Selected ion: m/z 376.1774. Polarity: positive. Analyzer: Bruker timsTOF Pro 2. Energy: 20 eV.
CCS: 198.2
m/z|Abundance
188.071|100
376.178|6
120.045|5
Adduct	[M+H]+
Formula	C21H21N5O2
Precursor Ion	C21H22N5O2+
Fragments	188.071 C11H10NO2+, 120.045 C7H6NO+
Smiles	CCc1n[nH]c(-c2ccccc2NC(=O)c2ccc(NC(=O)C3CC3)cc2)n1
